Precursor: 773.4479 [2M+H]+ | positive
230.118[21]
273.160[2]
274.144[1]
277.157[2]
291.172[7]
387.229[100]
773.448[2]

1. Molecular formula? C22H30N2O4
2. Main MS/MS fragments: 387.229 C22H31N2O4+, 291.172 C16H23N2O3+, 230.118 C14H16NO2+
3. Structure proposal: N1(C(=O)c2cccc(NC(=O)C3CCCCC3)c2)CCOC2(CCOCC2)C1
4. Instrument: Bruker timsTOF Pro 2
5. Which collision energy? 20/40/60 eV combined
6. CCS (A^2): 279.2
